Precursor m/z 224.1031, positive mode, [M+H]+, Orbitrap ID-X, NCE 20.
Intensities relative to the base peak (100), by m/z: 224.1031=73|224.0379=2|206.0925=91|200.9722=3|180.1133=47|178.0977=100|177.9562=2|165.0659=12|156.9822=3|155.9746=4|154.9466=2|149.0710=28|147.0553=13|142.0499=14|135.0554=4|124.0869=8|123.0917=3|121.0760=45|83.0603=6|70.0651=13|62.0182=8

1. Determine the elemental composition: C10H13N3O3
2. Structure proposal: CN1C(=O)CC(C(=O)O)C1c1cnn(C)c1
3. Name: 1-methyl-2-(1-methyl-1H-pyrazol-4-yl)-5-oxopyrrolidine-3-carboxylic acid
